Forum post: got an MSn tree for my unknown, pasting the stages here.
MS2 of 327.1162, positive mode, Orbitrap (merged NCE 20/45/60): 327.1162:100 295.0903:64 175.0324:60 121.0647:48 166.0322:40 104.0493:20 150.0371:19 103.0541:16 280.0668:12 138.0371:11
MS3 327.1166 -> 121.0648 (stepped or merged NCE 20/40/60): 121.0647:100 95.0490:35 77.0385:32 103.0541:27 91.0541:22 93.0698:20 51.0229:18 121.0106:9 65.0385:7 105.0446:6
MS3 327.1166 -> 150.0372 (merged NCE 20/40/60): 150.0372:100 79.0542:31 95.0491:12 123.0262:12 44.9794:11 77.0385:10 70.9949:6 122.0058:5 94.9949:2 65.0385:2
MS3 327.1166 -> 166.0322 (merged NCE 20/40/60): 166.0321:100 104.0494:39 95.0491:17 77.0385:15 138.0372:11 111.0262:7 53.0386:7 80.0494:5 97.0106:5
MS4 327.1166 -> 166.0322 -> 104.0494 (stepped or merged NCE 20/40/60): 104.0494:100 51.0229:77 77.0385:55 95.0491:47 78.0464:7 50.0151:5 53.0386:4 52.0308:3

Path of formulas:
C18H19N2O2S+ -(C10H10N2OS)-> C8H9O+
1. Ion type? [M+H]+
2. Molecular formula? C18H18N2O2S
3. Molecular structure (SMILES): c12c(sc3ncnc(Oc4ccc(CCOC)cc4)c13)CCC2
